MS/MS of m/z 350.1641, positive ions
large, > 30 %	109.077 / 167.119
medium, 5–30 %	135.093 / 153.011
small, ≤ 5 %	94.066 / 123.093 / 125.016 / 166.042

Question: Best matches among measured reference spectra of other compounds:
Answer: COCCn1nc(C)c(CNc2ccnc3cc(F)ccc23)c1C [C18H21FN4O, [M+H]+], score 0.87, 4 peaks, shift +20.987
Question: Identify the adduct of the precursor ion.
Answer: [M+H]+
Question: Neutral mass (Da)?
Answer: 349.1557
Question: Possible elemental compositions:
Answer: C10H22F3N5O5 (-1.4 ppm), C18H24ClN3O2 (+3.2 ppm), C11H18F3N9O (-5.2 ppm), C15H28ClN3O2S (-6.5 ppm), C15H25ClF5N (-7.9 ppm); 52 CHNOPSFCl formulas within 10 ppm
Question: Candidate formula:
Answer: C18H24ClN3O2
Question: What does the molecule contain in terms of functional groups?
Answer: amide, methoxy, benzene ring, pyrazole, aryl chloride
Question: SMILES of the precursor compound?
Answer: COCCn1nc(C)c(CN(C)C(=O)c2ccc(C)cc2Cl)c1C
Question: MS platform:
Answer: Bruker timsTOF Pro 2
Question: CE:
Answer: 40 eV
Question: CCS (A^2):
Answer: 182.6
